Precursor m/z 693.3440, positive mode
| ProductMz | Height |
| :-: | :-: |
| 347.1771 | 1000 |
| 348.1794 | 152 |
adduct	[2M+H]+
formula	C22H22N2O2
fragments	347.1771 C22H23N2O2+
instrument	Bruker timsTOF Pro 2
collision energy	20 eV
ccs	265.1
